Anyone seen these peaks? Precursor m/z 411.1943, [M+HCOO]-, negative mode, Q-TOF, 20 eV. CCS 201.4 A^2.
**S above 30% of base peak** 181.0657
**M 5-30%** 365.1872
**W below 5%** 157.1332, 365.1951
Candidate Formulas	C22H26N2O3 (+4.8 ppm), C14H30N4O5S (+6.6 ppm), C18H35ClO3S (-9.4 ppm); 50 CHNOPSFCl formulas within 10 ppm
Formula	C22H26N2O3
Fragments	365.1872 C22H25N2O3-, 181.0657 C13H9O-
Smiles	CCN(CC(=O)NC(C)(C)C)C(=O)C1c2ccccc2Oc2ccccc21
